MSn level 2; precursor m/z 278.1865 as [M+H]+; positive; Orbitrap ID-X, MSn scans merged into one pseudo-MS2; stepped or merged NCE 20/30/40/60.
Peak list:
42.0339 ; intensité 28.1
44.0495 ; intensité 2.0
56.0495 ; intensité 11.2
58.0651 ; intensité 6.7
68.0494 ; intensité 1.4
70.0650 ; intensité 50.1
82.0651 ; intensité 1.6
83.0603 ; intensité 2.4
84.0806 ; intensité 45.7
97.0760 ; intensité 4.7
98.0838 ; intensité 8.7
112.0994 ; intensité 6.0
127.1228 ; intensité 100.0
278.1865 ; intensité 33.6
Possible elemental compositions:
C15H23N3O2 (+0.7 ppm), C8H23N9S (-1.8 ppm), C12H24FN3O3 (-3.4 ppm), C10H24ClN7 (+3.8 ppm)
Which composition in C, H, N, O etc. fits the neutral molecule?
C15H23N3O2
What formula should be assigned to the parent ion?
C15H24N3O2+
Structure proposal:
CC(C(=O)NCc1cccc(O)c1)N1CCN(C)CC1
